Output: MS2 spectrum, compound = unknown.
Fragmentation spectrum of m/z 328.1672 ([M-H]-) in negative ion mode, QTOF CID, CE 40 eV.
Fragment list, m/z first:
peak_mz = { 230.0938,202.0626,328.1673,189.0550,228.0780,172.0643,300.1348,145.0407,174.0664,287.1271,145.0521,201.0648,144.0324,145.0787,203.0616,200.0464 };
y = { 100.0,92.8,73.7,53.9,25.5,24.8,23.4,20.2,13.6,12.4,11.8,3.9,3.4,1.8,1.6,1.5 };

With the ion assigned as [M-H]-, the free molecule has mass 328.1672 + 1.0073 = 329.1745.
35 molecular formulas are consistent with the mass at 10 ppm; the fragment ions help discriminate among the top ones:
C11H23N9OS -0.5 ppm, 98%
C18H23N3O3 +1.6 ppm, 98%
C15H27ClF3NO +3.5 ppm, 81%
C14H27F3NO2P +4.0 ppm, 82%
C13H24ClN7O +4.2 ppm, 88%
Rather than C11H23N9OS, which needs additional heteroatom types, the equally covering C18H23N3O3 is selected (+1.6 ppm, RDBE 9).
Major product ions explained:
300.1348 C16H18N3O3-, loss of ethylene (C2H4)
230.0938 C12H12N3O2-, loss of C6H10O
228.0780 C12H10N3O2-, loss of C6H12O
202.0626 C10H8N3O2-, loss of C8H14O
174.0664 C9H8N3O-, loss of C9H14O2
172.0643 C10H8N2O-, loss of C8H14NO2
145.0407 C8H5N2O-, loss of C10H17NO2
Possible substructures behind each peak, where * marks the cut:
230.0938 *N(C)C(=O)c1ccc2c(c1)[nH]c(=O)n2C1CC1
228.0780 *N(C)C(=O)c1ccc2c(c1)[nH]c(=O)n2C1CC1
172.0643 *c1ccc2c(c1)[nH]c(=O)n2C1CC1
Assigned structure O=C(c1ccc2c(c1)[nH]c(=O)n2C1CC1)N(C)C1(C)CCOCC1; molecular formula C18H23N3O3.
